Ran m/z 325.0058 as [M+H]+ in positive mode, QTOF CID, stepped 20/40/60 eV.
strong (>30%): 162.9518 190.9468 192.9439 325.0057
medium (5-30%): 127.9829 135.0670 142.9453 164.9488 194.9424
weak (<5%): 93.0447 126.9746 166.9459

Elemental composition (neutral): C13H7Cl2FN4O. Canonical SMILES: N(C(=O)c1cc(F)c(Cl)cc1Cl)c1nnc2ccccn12.
